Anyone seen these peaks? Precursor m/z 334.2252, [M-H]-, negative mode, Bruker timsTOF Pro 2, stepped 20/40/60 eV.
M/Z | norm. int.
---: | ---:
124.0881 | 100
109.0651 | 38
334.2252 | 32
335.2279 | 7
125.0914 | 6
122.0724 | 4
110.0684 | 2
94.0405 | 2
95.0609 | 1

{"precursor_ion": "C17H28N5O2-", "formula": "C17H29N5O2", "smiles": "O=C(Nc1cc(CC)nn1C)NC1CCN(CC2CCOC2)CC1"}
